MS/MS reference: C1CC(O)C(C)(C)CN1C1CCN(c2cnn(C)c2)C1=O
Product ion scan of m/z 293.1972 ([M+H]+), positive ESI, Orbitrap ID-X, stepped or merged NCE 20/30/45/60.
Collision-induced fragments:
* 55.0542  6
* 96.0807  40
* 108.0555  5
* 110.0712  19
* 110.0963  6
* 111.1042  11
* 138.1277  11
* 156.1382  23
* 164.0820  15
* 193.1083  18
* 275.1868  39
* 293.1973  100
